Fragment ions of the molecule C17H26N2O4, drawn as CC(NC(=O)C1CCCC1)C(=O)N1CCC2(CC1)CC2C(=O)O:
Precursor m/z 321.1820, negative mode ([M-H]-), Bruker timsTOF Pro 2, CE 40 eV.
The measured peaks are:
181.135   100 C10H17N2O-
154.087   49 C8H12NO2-
138.093   33 C8H12NO-
277.192   29 C16H25N2O2-
166.087   27 C9H12NO2-
183.114   25 C9H15N2O2-
112.076   18 C6H10NO-
321.183   11 C17H25N2O4-
